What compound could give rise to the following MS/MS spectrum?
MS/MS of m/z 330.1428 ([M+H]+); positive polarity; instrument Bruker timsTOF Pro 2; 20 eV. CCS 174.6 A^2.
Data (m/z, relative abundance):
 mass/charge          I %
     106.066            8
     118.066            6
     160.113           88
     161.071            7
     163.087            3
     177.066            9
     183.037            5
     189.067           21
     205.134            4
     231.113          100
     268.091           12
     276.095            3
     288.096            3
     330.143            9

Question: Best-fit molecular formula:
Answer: C15H18F3N3O2
Question: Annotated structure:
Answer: O=C(CN(CC1CC1)c1ccccc1)NC(=O)NCC(F)(F)F
